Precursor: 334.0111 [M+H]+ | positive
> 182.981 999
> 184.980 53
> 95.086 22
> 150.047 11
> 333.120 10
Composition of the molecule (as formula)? C12H16BrNO3S
Precursor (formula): C12H17BrNO3S+
RDBE: 5
Elucidated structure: Cc1cccc(CNC(=O)C(C)S(C)(=O)=O)c1Br
MS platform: Bruker timsTOF Pro 2
Energy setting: 20 eV
CCS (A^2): 162.9
